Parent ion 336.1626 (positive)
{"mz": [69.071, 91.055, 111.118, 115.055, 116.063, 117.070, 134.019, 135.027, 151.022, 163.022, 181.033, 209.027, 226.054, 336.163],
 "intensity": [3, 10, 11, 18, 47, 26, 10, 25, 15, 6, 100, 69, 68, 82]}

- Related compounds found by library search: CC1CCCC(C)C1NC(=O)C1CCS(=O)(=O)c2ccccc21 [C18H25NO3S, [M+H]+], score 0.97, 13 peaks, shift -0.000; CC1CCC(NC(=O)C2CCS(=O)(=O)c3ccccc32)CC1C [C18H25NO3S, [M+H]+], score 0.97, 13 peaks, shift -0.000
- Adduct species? [M+H]+
- Give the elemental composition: C18H25NO3S
- Annotated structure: CC1CCCC(NC(=O)C2CCS(=O)(=O)c3ccccc32)C1C
- MS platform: Bruker timsTOF Pro 2
- Collision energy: stepped 20/40/60 eV
- CCS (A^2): 179.9
